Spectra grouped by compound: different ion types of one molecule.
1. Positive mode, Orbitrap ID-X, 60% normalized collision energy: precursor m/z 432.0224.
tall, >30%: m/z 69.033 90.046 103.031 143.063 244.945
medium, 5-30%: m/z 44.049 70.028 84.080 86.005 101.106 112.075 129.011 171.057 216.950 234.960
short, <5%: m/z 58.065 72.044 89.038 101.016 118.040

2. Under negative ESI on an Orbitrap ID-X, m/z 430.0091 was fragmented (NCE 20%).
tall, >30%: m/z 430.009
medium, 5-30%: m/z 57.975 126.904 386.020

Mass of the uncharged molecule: 431.0151 from 432.0224 as [M+H]+; 431.0164 from 430.0091 as [M-H]-.
- Formula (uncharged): C15H18IN3O2S
- Fragment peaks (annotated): from the [M+H]+ precursor, 143.063 C6H11N2S+; 103.031 C3H7N2S+; 90.046 C7H6+; 86.005 C3H4NS+; 69.033 C4H5O+
- Structure, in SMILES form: CCC1C(=O)NCCN1C(=S)NC(=O)c1ccc(C)c(I)c1
